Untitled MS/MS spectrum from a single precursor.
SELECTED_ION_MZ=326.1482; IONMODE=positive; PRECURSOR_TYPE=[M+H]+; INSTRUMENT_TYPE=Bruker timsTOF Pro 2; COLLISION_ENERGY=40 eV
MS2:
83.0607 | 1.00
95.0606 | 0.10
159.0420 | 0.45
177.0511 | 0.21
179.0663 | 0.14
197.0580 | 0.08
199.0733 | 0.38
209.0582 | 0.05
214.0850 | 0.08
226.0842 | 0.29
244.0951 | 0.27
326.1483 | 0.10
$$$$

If [M+H]+ is correct, the neutral compound is 326.1482 - 1.0073 = 325.1409 Da.
There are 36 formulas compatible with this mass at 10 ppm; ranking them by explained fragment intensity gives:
C11H24N3O6P +2.0 ppm, 100%
C16H18F3N3O +2.2 ppm, 100%
C14H15N9O +3.0 ppm, 100%
Fragments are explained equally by C16H18F3N3O and C14H15N9O; identified formula C16H18F3N3O (+2.2 ppm, RDBE 8).
Fragment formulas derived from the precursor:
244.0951 C12H13F3NO+, loss of C4H6N2
226.0842 C12H11F3N+, loss of C4H8N2O
199.0733 C11H10F3+, loss of C5H9N3O
159.0420 C8H6F3+, loss of C8H13N3O
83.0607 C4H7N2+, loss of C12H12F3NO
Bond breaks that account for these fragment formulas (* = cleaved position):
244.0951 *CN1CC(O)CC1c1cccc(C(F)(F)F)c1
226.0842 *CN1CC(*)CC1c1cccc(C(F)(F)F)c1
159.0420 *C(*)c1cccc(C(F)(F)F)c1
83.0607 *c1cncn1C
Our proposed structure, Cn1cncc1CN1CC(O)CC1c1cccc(C(F)(F)F)c1, matches the formula C16H18F3N3O.
